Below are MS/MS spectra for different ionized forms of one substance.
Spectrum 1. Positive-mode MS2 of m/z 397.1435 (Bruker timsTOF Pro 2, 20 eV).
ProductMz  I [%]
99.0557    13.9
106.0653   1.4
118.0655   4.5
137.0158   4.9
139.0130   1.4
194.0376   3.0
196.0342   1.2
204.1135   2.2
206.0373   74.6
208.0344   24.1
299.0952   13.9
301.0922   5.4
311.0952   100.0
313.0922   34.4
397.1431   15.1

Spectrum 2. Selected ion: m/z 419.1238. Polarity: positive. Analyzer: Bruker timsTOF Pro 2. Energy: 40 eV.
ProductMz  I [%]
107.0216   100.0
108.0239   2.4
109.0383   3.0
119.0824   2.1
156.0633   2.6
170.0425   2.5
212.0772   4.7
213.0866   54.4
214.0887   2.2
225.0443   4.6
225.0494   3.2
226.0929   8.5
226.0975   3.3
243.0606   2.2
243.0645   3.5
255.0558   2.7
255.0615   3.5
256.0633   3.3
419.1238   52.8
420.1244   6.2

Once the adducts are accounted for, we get 396.1362 from 397.1435 as [M+H]+; 396.1346 from 419.1238 as [M+Na]+.
Molecular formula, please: C21H21ClN4O2. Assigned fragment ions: from the [M+Na]+ precursor, 226.0975 C13H12N3O+; 226.0929 C11H13N3NaO+; 107.0216 C3H4N2NaO+. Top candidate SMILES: Cc1nc(CNc2ccccc2CN2CCNC2=O)oc1-c1ccc(Cl)cc1.
